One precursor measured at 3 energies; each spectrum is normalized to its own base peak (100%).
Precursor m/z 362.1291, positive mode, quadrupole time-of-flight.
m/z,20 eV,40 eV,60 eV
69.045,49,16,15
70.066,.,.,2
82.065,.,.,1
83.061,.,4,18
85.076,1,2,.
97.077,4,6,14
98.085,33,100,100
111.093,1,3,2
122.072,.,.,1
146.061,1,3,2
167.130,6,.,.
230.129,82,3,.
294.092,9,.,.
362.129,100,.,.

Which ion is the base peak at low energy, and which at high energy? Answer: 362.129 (C16H20N5O3S+) and 98.085 (C5H10N2+), respectively.
Q: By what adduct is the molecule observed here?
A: [M+H]+
Q: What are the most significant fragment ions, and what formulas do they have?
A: 98.085 C5H10N2+, 97.077 C5H9N2+, 83.061 C4H7N2+, 69.045 C3H5N2+
Q: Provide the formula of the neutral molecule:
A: C16H19N5O3S
Q: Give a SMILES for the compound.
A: CN1CCN(S(=O)(=O)Cc2noc3ccccc23)CC1c1ncc[nH]1
